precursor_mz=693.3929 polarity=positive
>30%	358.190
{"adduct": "[2M+Na]+", "formula": "C18H26FN3O2", "rdbe": "7", "instrument": "Bruker timsTOF Pro 2", "collision_energy": "40 eV", "ccs": "264.7"}
